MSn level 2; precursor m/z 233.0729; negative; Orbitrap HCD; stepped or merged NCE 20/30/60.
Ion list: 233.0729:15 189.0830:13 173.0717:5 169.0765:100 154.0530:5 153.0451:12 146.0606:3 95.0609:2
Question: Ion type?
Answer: [M-H]-
Question: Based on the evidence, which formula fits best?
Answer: C12H11FN2O2
Question: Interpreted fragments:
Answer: 189.0830 C11H10FN2-; 169.0765 C11H9N2-; 153.0451 C10H5N2-
Question: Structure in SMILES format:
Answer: Cc1cc(C)n(-c2ccc(C(=O)O)cc2F)n1
